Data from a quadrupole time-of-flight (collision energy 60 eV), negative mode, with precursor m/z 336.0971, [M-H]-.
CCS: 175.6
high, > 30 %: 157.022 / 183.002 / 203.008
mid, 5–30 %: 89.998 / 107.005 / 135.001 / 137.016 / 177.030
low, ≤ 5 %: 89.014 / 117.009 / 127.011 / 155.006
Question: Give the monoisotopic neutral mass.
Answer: 337.1038
Question: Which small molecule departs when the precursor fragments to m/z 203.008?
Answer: C9H11N
Question: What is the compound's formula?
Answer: C16H14F3N3O2
Question: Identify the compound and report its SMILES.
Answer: O=C(NCC1Cc2ccccc21)Nc1cc(C(F)(F)F)c[nH]c1=O
Question: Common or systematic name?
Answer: 3-({bicyclo[4.2.0]octa-1,3,5-trien-7-yl}methyl)-1-[2-oxo-5-(trifluoromethyl)-1,2-dihydropyridin-3-yl]urea
